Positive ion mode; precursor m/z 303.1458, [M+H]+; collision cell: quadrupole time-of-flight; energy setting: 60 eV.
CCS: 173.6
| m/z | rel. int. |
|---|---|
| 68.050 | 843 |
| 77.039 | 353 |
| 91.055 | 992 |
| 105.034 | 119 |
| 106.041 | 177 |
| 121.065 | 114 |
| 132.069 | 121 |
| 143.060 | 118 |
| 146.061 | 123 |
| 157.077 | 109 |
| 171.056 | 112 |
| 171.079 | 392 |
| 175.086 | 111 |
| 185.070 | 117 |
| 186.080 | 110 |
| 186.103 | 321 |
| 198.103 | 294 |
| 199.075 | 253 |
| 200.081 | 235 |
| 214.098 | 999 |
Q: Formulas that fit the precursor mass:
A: C15H18N4O3 (+2.1 ppm), C15H18F4N2 (-6.9 ppm), C8H23FN6OS2 (+8.8 ppm), C9H23ClN4O5 (+9.4 ppm); 33 CHNOPSFCl formulas within 10 ppm
Q: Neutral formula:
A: C15H18N4O3
Q: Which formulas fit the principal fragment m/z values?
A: 214.098 C12H12N3O+, 186.103 C11H12N3+, 91.055 C7H7+, 77.039 C6H5+, 68.050 C4H6N+
Q: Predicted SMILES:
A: COc1cc(-c2noc(CNC3(C(N)=O)CC3)n2)ccc1C
